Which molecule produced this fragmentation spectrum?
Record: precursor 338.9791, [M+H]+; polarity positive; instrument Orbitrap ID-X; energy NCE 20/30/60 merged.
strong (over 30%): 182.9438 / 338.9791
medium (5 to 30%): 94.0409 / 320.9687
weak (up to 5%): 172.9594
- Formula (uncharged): C13H11BrN2O2S
- Annotation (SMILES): O=C(Nc1nc2c(s1)COCC2)c1ccccc1Br
